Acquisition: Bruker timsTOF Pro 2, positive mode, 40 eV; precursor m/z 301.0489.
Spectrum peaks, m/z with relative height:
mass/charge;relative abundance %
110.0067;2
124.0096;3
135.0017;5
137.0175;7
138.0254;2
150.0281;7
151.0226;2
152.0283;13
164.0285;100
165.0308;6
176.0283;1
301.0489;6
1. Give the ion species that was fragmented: [M+H]+
2. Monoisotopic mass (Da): 300.0405
3. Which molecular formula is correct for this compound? C10H7F3N6S
4. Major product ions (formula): 164.0285 C7H6N3S+, 152.0283 C6H6N3S+, 150.0281 C4H3F3N3+, 137.0175 C6H5N2S+, 135.0017 C6H3N2S+
5. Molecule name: N-{[3-(trifluoromethyl)-1H-1,2,4-triazol-5-yl]methyl}thieno[2,3-d]pyrimidin-4-amine
6. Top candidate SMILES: FC(F)(F)c1n[nH]c(CNc2ncnc3sccc23)n1
